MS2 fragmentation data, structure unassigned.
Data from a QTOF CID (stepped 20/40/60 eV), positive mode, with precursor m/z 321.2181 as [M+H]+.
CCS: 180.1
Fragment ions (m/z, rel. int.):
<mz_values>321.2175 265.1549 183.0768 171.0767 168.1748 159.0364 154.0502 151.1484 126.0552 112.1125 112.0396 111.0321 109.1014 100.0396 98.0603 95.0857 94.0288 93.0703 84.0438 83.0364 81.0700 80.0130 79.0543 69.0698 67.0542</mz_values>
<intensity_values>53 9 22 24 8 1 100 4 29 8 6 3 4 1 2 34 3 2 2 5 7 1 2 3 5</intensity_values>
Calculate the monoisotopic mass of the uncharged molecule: 320.2100. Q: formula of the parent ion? C18H29N2O3+. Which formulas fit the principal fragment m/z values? 183.0768 C8H11N2O3+; 171.0767 C7H11N2O3+; 154.0502 C7H8NO3+; 126.0552 C6H8NO2+; 95.0857 C7H11+. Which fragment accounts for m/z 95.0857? C7H11+. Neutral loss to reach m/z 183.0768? C10H18. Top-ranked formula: C18H28N2O3. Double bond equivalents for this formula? 6. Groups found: amide; methoxy. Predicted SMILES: N1(C(=O)CCc2cc(OC)no2)CC2(CCCCC2)C1C(C)C. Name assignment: 3-(3-methoxy-1,2-oxazol-5-yl)-1-[1-(propan-2-yl)-2-azaspiro[3.5]nonan-2-yl]propan-1-one.
